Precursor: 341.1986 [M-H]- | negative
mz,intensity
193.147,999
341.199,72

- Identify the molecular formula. C19H26N4O2
- Please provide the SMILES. c1ccc(CC(=O)N2CCCCC2c2n[nH]c(C(C)C)n2)c(OC)c1
- MS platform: Bruker timsTOF Pro 2
- CE: 20 eV
- Collision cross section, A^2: 193.6
